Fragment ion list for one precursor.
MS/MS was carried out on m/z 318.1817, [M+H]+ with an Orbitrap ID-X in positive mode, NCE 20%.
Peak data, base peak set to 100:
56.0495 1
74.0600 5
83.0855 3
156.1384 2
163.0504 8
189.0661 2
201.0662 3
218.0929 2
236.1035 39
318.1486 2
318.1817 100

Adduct [M+H]+ -> M = 318.1817 - 1.0073 = 317.1744 Da
Exam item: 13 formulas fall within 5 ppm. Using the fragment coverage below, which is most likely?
C10H23N9OS -0.6 ppm, 20%
C8H25FN7O3P +1.2 ppm, 85%
C17H23N3O3 +1.5 ppm, 100%
C15H25F2N3S +2.2 ppm, 67%
C12H24ClN7O +4.2 ppm, 24%
m/z 156.1384 unexplained by C8H25FN7O3P; explained by C17H23N3O3 as C9H18NO+.
Taking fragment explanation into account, C17H23N3O3 ranks highest (+1.5 ppm; RDBE 8).
Proposed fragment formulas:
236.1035 C11H14N3O3+, loss of C6H10
163.0504 C8H7N2O2+, loss of C9H17NO
74.0600 C3H8NO+, loss of C14H16N2O2
It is 1-(cyclohexylamino)-3-[4-(1,3,4-oxadiazol-2-yl)phenoxy]propan-2-ol, C17H23N3O3; SMILES string OC(CNC1CCCCC1)COc1ccc(-c2nnco2)cc1.
Caveat: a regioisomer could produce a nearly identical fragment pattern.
